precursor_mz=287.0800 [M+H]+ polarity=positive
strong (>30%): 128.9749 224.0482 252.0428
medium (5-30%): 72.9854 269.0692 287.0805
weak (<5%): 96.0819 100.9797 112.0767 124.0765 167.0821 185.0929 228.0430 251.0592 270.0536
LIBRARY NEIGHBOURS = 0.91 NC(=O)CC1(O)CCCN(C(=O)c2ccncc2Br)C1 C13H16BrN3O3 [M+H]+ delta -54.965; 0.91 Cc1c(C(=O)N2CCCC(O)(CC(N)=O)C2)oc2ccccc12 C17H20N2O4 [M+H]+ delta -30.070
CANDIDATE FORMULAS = C8H16FN2O6P (-1.0 ppm), C12H15ClN2O4 (+2.4 ppm), C11H15N2O5P (+3.0 ppm), C8H13F3N4O2S (+5.6 ppm), C13H10N4O4 (+8.8 ppm); 45 CHNOPSFCl formulas within 10 ppm
FORMULA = C12H15ClN2O4
FRAGMENTS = 269.0692 C12H14ClN2O3+; 252.0428 C12H11ClNO3+; 224.0482 C11H11ClNO2+; 128.9749 C5H2ClO2+; 72.9854 C3H2Cl+
NEUTRAL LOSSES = H2O (water) to 269.0692
NAME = 2-[1-(5-chlorofuran-2-carbonyl)-3-hydroxypiperidin-3-yl]acetamide
SMILES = NC(=O)CC1(O)CCCN(C(=O)c2ccc(Cl)o2)C1
INSTRUMENT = Bruker timsTOF Pro 2
COLLISION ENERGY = stepped 20/40/60 eV
CCS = 159.6
